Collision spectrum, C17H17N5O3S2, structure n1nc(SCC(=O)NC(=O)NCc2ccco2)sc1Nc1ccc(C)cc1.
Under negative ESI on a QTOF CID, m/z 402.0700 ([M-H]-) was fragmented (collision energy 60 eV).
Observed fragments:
88.994  0.02
89.947  0.04
90.002  0.09 = C2H4NOS-
130.008  0.04
130.054  0.08
131.062  1.00
Collision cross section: 202.3
